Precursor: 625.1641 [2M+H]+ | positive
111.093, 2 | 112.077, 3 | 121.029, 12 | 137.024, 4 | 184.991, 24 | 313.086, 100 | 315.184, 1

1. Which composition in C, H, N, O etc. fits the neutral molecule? C13H16N2O5S
2. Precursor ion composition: C26H33N4O10S2+
3. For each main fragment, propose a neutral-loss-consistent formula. 184.991 C7H5O4S+, 121.029 C7H5O2+, 112.077 C6H10NO+
4. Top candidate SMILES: CC1NC(=O)CCC1NS(=O)(=O)c1ccc2c(c1)OCO2
5. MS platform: Bruker timsTOF Pro 2
6. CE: 20/40/60 eV combined
7. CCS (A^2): 234.4
